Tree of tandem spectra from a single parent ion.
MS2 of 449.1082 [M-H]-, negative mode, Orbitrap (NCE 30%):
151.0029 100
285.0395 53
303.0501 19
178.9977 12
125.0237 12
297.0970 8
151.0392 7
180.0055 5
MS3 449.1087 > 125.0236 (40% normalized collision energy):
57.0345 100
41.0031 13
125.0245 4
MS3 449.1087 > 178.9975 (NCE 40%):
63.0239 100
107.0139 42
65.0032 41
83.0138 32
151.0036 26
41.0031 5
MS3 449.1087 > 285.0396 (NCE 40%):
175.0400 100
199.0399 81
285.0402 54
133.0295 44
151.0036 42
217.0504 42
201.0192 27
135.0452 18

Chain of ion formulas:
C21H21O11- -(C15H16O8)-> C6H5O3-
C21H21O11- -(C13H18O6)-> C8H3O5-
C21H21O11- -(C6H12O5)-> C15H9O6-
{"formula": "C21H22O11", "smiles": "CC1OC(OC2C(=O)c3c(O)cc(O)cc3OC2c2ccc(O)c(O)c2)C(O)C(O)C1O"}
